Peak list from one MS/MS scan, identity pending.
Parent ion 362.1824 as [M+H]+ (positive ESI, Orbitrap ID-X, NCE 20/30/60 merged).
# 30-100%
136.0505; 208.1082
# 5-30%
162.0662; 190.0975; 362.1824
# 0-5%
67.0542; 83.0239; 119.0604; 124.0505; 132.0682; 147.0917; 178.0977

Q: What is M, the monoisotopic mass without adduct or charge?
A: 361.1750
Q: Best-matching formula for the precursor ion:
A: C17H24N5O4+
Q: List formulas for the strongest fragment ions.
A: 208.1082 C10H14N3O2+; 190.0975 C10H12N3O+; 162.0662 C8H8N3O+; 136.0505 C6H6N3O+; 67.0542 C5H7+
Q: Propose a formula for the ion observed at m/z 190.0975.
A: C10H12N3O+
Q: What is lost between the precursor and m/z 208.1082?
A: C7H10N2O2
Q: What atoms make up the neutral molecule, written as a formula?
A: C17H23N5O4
Q: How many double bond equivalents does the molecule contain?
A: 9
Q: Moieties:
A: amide; pyrazole
Q: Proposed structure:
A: CC(C)c1cc(NC(=O)C(=O)Nc2cc(C3CCCOC3)nn2C)no1
